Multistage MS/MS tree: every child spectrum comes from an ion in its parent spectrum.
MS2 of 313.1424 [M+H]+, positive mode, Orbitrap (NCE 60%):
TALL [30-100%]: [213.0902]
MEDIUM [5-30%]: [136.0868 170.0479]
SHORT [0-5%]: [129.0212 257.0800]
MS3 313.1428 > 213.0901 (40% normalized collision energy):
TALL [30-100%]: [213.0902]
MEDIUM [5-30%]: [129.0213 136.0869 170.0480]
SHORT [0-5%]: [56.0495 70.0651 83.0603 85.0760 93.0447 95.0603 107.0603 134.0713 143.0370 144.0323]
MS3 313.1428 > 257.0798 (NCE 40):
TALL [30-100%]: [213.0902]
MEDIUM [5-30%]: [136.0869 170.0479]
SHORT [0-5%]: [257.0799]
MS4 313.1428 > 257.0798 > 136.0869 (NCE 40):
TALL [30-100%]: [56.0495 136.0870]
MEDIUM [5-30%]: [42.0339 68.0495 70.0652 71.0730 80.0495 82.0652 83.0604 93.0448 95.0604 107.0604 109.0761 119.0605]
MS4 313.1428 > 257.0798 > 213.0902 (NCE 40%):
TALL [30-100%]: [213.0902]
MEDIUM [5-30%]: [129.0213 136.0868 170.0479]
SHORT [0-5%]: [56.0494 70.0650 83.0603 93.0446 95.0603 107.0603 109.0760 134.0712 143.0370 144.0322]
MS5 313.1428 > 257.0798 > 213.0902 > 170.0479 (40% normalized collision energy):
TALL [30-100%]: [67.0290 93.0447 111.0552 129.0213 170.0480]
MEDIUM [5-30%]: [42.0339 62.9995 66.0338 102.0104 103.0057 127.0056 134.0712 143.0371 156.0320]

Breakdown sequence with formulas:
C14H22ClN4O2+ -(C5H8O2)-> C9H14ClN4+
C14H22ClN4O2+ -(C4H8)-> C10H14ClN4O2+ -(C3H4ClNO2)-> C7H10N3+
C14H22ClN4O2+ -(C4H8)-> C10H14ClN4O2+ -(CO2)-> C9H14ClN4+ -(C2H5N)-> C7H9ClN3+
Question: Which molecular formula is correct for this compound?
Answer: C14H21ClN4O2
Question: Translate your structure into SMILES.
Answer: Cc1nc(Cl)cc(N2CCN(C(=O)OC(C)(C)C)CC2)n1
